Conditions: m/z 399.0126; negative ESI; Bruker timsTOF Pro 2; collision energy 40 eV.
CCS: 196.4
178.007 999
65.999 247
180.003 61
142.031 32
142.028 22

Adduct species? [M-H]-. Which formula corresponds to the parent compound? C18H10ClFN4O2S. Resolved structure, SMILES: O=C(Nc1nc(-c2ccc(F)cc2)ns1)c1cc(-c2ccccc2Cl)on1. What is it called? 5-(2-chlorophenyl)-N-[3-(4-fluorophenyl)-1,2,4-thiadiazol-5-yl]-1,2-oxazole-3-carboxamide.
